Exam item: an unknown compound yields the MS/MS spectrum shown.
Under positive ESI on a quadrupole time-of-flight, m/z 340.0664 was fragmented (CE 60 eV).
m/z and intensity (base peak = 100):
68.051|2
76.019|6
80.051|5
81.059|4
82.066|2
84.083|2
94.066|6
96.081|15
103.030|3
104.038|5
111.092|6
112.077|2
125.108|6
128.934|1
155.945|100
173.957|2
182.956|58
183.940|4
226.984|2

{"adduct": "[M+H]+", "neutral_mass": "339.0582", "precursor_ion": "C14H19BrN3O2+", "fragments": "182.956 C6H4BrN2+; 155.945 C5H3BrN+; 125.108 C7H13N2+; 111.092 C6H11N2+; 96.081 C6H10N+; 94.066 C6H8N+; 80.051 C5H6N+; 76.019 C5H2N+", "formula": "C14H18BrN3O2", "rdbe": "7", "groups": "amide, tertiary amine, pyridine, piperidine, morpholine, aryl bromide", "smiles": "C12CCN(C)CC1N(C(=O)c1ncccc1Br)CCO2"}
